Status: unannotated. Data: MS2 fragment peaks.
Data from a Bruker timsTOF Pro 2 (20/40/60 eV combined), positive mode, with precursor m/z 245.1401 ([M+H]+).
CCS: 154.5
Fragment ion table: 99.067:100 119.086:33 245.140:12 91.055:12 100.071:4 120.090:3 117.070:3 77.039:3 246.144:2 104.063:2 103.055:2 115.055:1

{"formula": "C13H16N4O", "smiles": "Cc1ccc(C)c(CC(=O)Nc2nncn2C)c1"}
